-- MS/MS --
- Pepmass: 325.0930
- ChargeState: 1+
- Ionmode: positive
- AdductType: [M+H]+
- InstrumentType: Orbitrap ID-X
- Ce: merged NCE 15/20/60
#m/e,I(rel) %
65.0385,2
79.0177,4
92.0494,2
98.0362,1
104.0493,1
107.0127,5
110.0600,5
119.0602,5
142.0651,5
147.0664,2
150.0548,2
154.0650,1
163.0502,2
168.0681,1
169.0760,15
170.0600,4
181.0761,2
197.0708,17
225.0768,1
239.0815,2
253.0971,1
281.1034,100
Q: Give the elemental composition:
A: C16H12N4O4
Q: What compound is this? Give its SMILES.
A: O=C(O)c1nnn(-c2ccc3c(c2)OCCO3)c1-c1ccccn1
Q: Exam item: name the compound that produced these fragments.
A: 1-(2,3-DIHYDRO-1,4-BENZODIOXIN-6-YL)-5-(PYRIDIN-2-YL)-1H-1,2,3-TRIAZOLE-4-CARBOXYLIC ACID
